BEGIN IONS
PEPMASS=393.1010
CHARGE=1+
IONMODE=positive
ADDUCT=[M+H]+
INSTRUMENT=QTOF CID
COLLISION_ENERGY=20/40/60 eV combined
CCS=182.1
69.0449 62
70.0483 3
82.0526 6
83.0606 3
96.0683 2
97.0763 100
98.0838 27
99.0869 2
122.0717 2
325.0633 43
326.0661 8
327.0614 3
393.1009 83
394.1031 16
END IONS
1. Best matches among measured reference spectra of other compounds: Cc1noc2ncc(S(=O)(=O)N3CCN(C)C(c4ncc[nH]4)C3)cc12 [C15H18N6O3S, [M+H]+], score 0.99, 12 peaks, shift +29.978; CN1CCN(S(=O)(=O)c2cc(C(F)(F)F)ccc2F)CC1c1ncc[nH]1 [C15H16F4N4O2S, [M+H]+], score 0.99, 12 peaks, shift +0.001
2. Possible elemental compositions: C20H16N4O3S (-1.5 ppm), C15H16F4N4O2S (+1.8 ppm), C18H15F3N4OS (+4.7 ppm), C12H20F3N2O7P (-5.9 ppm), C17H13N8O2P (+9.7 ppm); 184 CHNOPSFCl formulas within 10 ppm
3. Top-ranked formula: C15H16F4N4O2S
4. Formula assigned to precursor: C15H17F4N4O2S+
5. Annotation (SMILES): CN1CCN(S(=O)(=O)c2ccc(F)c(C(F)(F)F)c2)CC1c1ncc[nH]1
